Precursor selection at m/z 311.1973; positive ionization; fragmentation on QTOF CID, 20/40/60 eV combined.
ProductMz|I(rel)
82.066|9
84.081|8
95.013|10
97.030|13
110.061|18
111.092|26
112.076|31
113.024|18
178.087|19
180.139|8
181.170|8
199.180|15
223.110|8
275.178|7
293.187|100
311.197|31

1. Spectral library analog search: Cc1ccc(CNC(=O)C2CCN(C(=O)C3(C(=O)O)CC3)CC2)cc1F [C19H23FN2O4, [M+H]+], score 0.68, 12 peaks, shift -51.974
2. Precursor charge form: [M+H]+
3. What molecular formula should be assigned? C16H26N2O4
4. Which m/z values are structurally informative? 84.081 = tetrahydropyridinium (piperidine type)
5. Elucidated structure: CC(C)C(C)NC(=O)C1CCN(C(=O)C2(C(=O)O)CC2)CC1
